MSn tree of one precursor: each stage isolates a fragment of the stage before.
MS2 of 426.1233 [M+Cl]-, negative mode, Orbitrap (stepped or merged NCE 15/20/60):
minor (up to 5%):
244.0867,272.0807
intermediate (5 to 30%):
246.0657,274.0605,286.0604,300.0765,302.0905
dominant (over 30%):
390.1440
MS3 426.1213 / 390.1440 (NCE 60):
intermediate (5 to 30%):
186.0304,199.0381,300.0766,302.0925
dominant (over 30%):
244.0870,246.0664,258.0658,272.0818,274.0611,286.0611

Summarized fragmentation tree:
C22H21ClN3O4-, minus ClH gives C22H20N3O4-
formula: C22H21N3O4
smiles: C#Cc1cccc(Nc2ncnc3cc4c(cc23)OCCOCCOCCO4)c1
name: Icotinib
